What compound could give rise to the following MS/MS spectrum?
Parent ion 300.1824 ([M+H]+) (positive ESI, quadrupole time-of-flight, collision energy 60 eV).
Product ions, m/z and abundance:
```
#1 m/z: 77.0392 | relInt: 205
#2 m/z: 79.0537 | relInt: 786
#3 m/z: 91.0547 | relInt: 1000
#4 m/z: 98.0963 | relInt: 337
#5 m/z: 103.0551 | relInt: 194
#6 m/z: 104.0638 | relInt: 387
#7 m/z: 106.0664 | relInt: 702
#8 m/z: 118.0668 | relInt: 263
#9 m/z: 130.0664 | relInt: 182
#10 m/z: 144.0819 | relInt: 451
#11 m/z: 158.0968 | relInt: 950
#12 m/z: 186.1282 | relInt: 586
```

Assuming [M+H]+, what neutral mass results? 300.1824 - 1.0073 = 299.1751 Da.
Accurate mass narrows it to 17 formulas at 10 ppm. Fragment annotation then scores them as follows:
C16H21N5O +1.7 ppm, 100%
C13H22FN5O2 -2.1 ppm, 64%
C14H26N3O2P -3.8 ppm, 64%
The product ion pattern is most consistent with C16H21N5O (mass error +1.7 ppm, RDBE 9).
Given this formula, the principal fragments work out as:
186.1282 C13H16N+, loss of C3H6N4O
158.0968 C11H12N+, loss of C5H10N4O
144.0819 C10H10N+, loss of C6H12N4O
118.0668 C8H8N+, loss of C8H14N4O
106.0664 C7H8N+, loss of C9H14N4O
98.0963 C6H12N+, loss of C10H10N4O
91.0547 C7H7+, loss of C9H15N5O; benzyl/tropylium
79.0537 C6H7+, loss of C10H15N5O
77.0392 C6H5+, loss of C10H17N5O; phenyl
The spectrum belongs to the C16H21N5O compound NC(C(=O)N1CCC(Cn2ccnn2)CC1)c1ccccc1.
